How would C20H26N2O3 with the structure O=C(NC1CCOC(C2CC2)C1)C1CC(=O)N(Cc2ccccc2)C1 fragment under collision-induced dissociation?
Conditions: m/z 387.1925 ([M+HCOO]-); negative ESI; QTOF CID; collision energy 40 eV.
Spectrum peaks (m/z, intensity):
194.1135:12
222.1128:100 "C12H16NO3-"
341.1860:23 "C20H25N2O3-"
